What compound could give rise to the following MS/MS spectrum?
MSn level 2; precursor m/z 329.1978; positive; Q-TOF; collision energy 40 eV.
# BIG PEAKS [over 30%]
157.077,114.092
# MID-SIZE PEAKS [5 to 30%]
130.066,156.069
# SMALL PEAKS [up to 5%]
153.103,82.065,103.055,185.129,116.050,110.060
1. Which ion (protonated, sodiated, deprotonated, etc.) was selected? [M+H]+
2. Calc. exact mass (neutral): 328.1899
3. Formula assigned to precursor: C18H25N4O2+
4. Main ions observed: 157.077 C10H9N2+; 156.069 C10H8N2+; 114.092 C6H12NO+
5. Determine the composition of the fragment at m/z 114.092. C6H12NO+
6. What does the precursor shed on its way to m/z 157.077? C8H16N2O2
7. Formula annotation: C18H24N4O2
8. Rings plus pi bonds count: 9
9. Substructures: amide; methoxy; tertiary amine; benzene ring; pyrrolidine; imidazole
10. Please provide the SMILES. CNC(=O)C1(COC)CCCN1Cc1nccn1-c1ccccc1
